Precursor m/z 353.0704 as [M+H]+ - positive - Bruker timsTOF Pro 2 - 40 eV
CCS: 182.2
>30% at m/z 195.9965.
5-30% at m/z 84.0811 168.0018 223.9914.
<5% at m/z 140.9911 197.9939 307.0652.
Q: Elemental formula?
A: C16H14ClFN2O4
Q: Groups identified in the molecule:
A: carboxylic acid, amide, benzene ring, pyrrolidine, aryl fluoride, aryl chloride
Q: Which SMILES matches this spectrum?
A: CC1(C(=O)O)CCN(C(=O)c2cc(-c3cccc(Cl)c3F)no2)C1
